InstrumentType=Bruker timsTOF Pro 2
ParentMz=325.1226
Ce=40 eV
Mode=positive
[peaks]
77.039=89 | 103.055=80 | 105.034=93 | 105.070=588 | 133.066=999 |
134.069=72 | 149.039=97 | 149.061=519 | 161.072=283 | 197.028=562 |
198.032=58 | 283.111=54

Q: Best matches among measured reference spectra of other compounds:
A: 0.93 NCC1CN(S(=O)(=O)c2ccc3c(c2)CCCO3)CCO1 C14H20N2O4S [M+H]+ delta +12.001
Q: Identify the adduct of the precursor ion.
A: [M+H]+
Q: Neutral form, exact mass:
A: 324.1144
Q: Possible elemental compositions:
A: C15H20N2O4S (+2.9 ppm), C15H20F4OS (-5.5 ppm), C12H24N2O4S2 (-7.5 ppm), C12H16N6O5 (-8.9 ppm); 61 CHNOPSFCl formulas within 10 ppm
Q: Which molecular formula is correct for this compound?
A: C15H20N2O4S
Q: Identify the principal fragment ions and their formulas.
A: 197.028 C9H9O3S+, 133.066 C9H9O+, 105.070 C8H9+
Q: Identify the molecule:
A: N-[1-(3,4-dihydro-2H-1-benzopyran-6-sulfonyl)pyrrolidin-3-yl]acetamide
Q: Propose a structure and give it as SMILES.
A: CC(=O)NC1CCN(S(=O)(=O)c2ccc3c(c2)CCCO3)C1
